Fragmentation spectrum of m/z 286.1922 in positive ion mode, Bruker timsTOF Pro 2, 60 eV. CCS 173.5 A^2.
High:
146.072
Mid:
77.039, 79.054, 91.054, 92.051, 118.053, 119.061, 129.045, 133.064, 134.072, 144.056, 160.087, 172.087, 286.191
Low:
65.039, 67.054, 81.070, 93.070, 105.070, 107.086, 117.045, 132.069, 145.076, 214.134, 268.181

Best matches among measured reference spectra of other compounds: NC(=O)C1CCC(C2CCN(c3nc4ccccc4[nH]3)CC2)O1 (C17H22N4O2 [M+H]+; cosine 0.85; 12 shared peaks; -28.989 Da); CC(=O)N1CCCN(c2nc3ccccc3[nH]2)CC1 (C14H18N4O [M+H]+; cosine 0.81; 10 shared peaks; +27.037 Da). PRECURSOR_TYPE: [M+H]+. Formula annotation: C17H23N3O. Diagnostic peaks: 77.039 = phenyl. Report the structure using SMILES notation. C1CC(O)CCC12CCN(c1nc3ccccc3[nH]1)CC2.
